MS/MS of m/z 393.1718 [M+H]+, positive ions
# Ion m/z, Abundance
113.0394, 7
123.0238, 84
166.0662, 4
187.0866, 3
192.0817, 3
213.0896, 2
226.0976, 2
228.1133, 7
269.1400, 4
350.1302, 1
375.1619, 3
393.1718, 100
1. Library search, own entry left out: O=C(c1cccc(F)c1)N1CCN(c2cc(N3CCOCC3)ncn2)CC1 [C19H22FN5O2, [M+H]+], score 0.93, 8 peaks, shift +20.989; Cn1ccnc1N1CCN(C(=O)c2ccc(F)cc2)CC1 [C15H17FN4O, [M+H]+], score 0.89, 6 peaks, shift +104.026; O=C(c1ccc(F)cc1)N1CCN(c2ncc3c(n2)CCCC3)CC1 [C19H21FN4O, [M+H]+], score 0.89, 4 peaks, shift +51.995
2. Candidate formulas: C22H21FN4O2 (-0.8 ppm), C17H22ClFN8 (+1.3 ppm), C14H23ClF2N8O (-1.6 ppm), C23H25N2O2P (-2.1 ppm); 56 CHNOPSFCl formulas within 5 ppm
3. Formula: C22H21FN4O2
4. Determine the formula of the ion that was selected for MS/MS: C22H22FN4O2+
5. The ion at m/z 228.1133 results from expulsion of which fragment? C9H8FNO
6. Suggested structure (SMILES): COc1ccc(-c2ccc(N3CCN(C(=O)c4cccc(F)c4)CC3)nn2)cc1
7. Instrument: Orbitrap ID-X
8. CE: stepped or merged NCE 20/45/60
